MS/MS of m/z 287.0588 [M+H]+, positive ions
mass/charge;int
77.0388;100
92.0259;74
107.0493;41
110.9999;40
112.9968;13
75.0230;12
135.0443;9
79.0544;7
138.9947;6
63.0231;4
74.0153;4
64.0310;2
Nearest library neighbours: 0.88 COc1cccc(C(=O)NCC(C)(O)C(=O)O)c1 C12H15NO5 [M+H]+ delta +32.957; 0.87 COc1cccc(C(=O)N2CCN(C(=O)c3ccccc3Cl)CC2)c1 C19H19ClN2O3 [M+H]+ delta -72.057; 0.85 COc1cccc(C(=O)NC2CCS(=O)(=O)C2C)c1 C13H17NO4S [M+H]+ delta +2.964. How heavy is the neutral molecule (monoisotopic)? 286.0509. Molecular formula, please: C15H11ClN2O2. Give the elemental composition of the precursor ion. C15H12ClN2O2+. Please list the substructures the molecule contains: methoxy, benzene ring, aryl chloride. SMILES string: COc1cccc(-c2nnc(-c3cccc(Cl)c3)o2)c1. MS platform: Bruker timsTOF Pro 2. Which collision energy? 60 eV. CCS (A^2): 166.0.
